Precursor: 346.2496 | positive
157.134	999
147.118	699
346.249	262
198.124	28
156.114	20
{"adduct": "[M+H]+", "candidate_formulas": "C20H31N3O2 (+2.0 ppm), C10H29F2N9O2 (+3.2 ppm), C17H35N3O2S (-7.7 ppm), C17H32F5N (-9.2 ppm); 15 CHNOPSFCl formulas within 10 ppm", "formula": "C20H31N3O2", "name": "3-[(1-acetylpyrrolidin-3-yl)methyl]-1-[(4-tert-butylphenyl)methyl]-3-methylurea", "smiles": "CC(=O)N1CCC(CN(C)C(=O)NCc2ccc(C(C)(C)C)cc2)C1", "instrument": "Bruker timsTOF Pro 2", "collision_energy": "20 eV", "ccs": "187.6"}
